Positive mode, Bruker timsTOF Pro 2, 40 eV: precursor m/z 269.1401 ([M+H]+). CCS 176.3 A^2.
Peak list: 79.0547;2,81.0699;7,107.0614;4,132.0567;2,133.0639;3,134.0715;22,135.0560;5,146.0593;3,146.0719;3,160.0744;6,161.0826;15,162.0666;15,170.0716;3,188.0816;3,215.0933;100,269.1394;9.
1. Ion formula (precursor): C15H17N4O+
2. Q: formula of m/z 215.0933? C11H11N4O+
3. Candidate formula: C15H16N4O
4. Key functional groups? amide, benzene ring
5. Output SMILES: O=C(Nc1ccc(-n2cncn2)cc1)C1CC=CCC1
